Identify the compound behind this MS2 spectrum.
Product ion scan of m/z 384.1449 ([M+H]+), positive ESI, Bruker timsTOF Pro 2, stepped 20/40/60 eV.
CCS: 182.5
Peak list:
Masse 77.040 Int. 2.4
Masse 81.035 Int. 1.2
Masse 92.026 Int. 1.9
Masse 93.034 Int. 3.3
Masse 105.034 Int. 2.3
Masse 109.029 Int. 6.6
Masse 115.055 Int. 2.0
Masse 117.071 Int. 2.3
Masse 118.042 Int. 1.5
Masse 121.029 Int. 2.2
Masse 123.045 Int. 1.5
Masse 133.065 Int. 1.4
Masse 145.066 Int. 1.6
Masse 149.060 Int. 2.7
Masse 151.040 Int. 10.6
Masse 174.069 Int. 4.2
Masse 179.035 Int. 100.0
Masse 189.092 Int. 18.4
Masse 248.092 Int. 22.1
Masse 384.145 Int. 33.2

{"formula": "C21H21NO6", "smiles": "c1cc(OCC(=O)O)cc(C(=O)N2CCCC2c2cccc3c2OCCO3)c1"}
